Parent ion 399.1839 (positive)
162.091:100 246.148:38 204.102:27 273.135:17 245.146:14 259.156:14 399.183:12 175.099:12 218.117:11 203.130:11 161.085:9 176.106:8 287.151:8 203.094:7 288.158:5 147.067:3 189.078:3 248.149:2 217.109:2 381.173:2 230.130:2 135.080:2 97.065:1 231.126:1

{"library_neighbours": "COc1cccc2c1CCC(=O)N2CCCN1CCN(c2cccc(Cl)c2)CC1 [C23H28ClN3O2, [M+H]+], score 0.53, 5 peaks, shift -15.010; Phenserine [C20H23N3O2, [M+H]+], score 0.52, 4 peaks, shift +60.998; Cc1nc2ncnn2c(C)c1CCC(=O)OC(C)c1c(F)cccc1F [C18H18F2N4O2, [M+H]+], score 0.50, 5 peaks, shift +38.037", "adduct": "[M+H]+", "candidate_formulas": "C15H28ClF5N2O2 (+1.7 ppm), C13H25ClF2N8O2 (+2.3 ppm), C21H23FN4O3 (+3.0 ppm), C12H26F4N4O6 (-5.6 ppm), C18H29F3O4S (+6.9 ppm); 101 CHNOPSFCl formulas within 10 ppm", "formula": "C21H23FN4O3", "fragments": "273.135 C14H17N4O2+", "groups": "amide; benzene ring; pyrimidine; aryl fluoride", "smiles": "Cc1c(C)n(CC2CCCO2)c2ncnc(NC(=O)COc3ccccc3F)c12", "instrument": "Bruker timsTOF Pro 2", "collision_energy": "40 eV"}
